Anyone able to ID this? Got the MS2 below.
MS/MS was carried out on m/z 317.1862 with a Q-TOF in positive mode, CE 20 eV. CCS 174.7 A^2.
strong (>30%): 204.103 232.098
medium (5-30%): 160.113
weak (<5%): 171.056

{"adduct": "[M+H]+", "neutral_mass": "316.1787", "precursor_ion": "C18H25N2O3+", "fragments": "232.098 C13H14NO3+; 204.103 C12H14NO2+; 160.113 C11H14N+", "formula": "C18H24N2O3", "rdbe": "8", "groups": "amide, carbamate, benzene ring", "smiles": "O=C(NCC1CCC1)C(Cc1ccccc1)N1CCCOC1=O"}
